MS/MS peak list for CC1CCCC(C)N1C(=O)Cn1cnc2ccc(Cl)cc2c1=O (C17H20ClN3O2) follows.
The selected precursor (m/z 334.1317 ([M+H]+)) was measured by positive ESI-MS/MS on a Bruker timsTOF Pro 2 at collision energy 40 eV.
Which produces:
Mass	69.0700	70.0655	95.0862	112.1128	126.1285	166.0059	195.0315	334.1314
Relative	52	58	73	1000	205	81	36	55
ann	C5H9+	C4H8N+	C7H11+	C7H14N+	C8H16N+	-	C9H8ClN2O+	C17H21ClN3O2+
